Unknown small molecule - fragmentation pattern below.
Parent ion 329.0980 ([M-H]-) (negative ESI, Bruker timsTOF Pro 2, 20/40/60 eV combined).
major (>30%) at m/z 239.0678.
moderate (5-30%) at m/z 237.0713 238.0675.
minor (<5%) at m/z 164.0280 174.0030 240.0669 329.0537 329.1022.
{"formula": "C14H19FN2O4S", "smiles": "O=C(O)CCCN1CCN(S(=O)(=O)c2ccccc2F)CC1"}
